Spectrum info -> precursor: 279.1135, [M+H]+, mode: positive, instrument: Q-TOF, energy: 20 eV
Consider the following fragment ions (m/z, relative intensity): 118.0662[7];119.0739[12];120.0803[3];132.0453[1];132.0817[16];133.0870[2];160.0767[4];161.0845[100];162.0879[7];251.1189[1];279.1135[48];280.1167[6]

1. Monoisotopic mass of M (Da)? 278.1055
2. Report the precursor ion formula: C17H15N2O2+
3. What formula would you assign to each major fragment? 161.0845 C10H11NO+, 160.0767 C10H10NO+, 132.0817 C9H10N+, 119.0739 C8H9N+, 118.0662 C8H8N+
4. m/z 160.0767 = C10H10NO+
5. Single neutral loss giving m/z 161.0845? C7H4NO
6. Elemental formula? C17H14N2O2
7. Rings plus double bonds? 12
8. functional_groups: amide; nitrile; benzene ring
9. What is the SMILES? N#Cc1ccc(OCC(=O)N2CCc3ccccc32)cc1
